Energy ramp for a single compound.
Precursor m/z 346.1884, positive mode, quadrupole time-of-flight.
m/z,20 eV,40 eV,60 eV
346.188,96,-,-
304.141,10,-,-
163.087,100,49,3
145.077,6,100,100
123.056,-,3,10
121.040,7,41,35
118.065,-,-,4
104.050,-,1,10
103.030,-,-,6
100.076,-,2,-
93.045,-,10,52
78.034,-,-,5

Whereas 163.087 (C9H11N2O+) is the most intense fragment under gentle conditions, 145.077 (C9H9N2+) prevails under harsh ones.
- Adduct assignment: [M+H]+
- Exercise: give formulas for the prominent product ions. 304.141 C14H18N5O3+; 163.087 C9H11N2O+; 145.077 C9H9N2+; 123.056 C6H7N2O+; 121.040 C6H5N2O+; 93.045 C5H5N2+
- What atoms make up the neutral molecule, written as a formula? C17H23N5O3
- Output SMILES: COC1CC(c2nc(C)no2)N(C(=O)c2cccnc2NC(C)C)C1
